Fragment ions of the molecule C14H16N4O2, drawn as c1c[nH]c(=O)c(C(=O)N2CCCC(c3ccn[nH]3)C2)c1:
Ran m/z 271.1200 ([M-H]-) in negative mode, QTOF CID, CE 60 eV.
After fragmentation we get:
{"Mz": [81.046,93.047,94.031,105.036,106.054,107.068,119.026,119.061,137.037,148.087,150.103], "RelativeIntensity": [1000,91,532,24,69,31,34,21,25,198,493], "annotation": ["C4H5N2-","C5H5N2-","C5H4NO-","","C6H6N2-","","C6H3N2O-","C7H7N2-","C6H5N2O2-","C8H10N3-","C8H12N3-"]}
CCS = 160.8
